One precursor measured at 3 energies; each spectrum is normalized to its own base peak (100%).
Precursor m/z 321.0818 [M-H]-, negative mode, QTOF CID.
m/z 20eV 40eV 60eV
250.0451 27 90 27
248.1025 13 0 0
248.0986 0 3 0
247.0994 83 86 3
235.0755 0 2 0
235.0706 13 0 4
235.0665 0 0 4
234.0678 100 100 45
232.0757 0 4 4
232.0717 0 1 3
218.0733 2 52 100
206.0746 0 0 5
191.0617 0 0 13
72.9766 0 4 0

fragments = 250.0451 C14H8N3S-, 218.0733 C14H8N3-
formula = C17H14N4OS
smiles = c1cccc2nc3c4ccccc4nc(SCC(=O)NC)n3c12
